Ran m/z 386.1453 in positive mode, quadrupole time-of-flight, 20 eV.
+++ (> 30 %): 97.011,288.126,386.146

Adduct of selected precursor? [M+H]+
Neutral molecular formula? C19H20FN5OS
Main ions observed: 288.126 C14H15FN5O+; 97.011 C5H5S+
Please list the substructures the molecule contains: amide; tertiary amine; benzene ring; piperazine; thiophene; aryl fluoride
Tentative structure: Cc1nc(C(=O)N2CCN(Cc3cccs3)CC2)nn1-c1ccc(F)cc1
Name: 1-[1-(4-fluorophenyl)-5-methyl-1H-1,2,4-triazole-3-carbonyl]-4-[(thiophen-2-yl)methyl]piperazine
